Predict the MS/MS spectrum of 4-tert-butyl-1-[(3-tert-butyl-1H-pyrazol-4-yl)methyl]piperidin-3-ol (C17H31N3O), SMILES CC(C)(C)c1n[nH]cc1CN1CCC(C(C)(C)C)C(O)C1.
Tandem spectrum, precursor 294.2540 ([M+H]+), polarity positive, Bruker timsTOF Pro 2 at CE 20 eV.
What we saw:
strong (>30%): 137.1081 158.1546 294.2545
medium (5-30%): 140.1441
weak (<5%): 122.0845
Ion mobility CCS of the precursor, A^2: 177.0
